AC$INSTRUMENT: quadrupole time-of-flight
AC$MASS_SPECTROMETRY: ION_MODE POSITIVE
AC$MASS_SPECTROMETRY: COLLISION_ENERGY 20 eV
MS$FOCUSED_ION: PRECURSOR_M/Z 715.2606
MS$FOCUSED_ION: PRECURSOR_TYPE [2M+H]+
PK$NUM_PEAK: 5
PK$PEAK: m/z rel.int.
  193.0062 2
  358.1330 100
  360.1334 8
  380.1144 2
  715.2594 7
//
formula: C17H19N5O2S
fragments: 358.1330 C17H20N5O2S+
